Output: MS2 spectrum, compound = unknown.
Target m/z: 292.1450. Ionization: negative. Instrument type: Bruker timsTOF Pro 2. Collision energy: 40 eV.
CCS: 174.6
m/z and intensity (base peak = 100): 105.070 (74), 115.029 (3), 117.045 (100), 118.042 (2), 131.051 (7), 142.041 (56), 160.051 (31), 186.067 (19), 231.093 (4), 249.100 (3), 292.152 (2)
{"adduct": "[M-H]-", "formula": "C18H19N3O", "smiles": "Cc1ccccc1CC(C)NC(=O)c1cccc2cn[nH]c12", "name": "N-[1-(2-methylphenyl)propan-2-yl]-1H-indazole-7-carboxamide"}
